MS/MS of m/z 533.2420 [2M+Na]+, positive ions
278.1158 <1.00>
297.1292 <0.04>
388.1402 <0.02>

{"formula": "C16H17NO2", "instrument": "Bruker timsTOF Pro 2", "collision_energy": "40 eV", "ccs": "240.7"}
